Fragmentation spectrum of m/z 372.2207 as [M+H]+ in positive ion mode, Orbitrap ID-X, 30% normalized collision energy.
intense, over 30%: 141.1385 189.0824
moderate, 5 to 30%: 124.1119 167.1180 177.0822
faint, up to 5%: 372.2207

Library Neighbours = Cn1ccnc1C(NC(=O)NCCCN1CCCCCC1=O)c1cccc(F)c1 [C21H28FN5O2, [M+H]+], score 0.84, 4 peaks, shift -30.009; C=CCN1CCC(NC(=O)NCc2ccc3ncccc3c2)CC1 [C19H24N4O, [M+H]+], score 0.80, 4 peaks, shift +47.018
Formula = C20H26FN5O
Fragments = 189.0824 C11H10FN2+; 141.1385 C8H17N2+; 124.1119 C8H14N+
Smiles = Cc1nn(-c2ccc(F)cc2)cc1CNC(=O)NC1CCN2CCCCC12
